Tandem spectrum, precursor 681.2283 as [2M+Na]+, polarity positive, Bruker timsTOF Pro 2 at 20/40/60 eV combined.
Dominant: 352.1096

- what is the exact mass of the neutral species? 329.1198
- what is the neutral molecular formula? C17H19N3O2S
